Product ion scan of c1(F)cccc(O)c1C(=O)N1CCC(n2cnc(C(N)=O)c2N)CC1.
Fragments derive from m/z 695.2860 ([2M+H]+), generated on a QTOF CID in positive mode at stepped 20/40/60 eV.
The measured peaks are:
strong (>30%): 348.147 [C16H19FN5O3+]
medium (5-30%): 193.109 84.082 [C5H10N+] 110.035 [C4H4N3O+] 248.047
CCS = 296.9
